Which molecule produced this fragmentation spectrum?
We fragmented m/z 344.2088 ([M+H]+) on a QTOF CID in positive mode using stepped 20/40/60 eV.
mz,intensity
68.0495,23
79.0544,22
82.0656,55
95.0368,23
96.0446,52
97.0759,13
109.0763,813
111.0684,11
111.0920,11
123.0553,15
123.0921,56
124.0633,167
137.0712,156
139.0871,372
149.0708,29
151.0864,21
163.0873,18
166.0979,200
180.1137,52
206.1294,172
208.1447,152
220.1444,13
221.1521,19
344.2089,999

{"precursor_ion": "C18H26N5O2+", "formula": "C18H25N5O2", "rdbe": "9", "smiles": "Cc1cc(C)n(CC(=O)N2CCC(Oc3cccnc3N(C)C)C2)n1"}
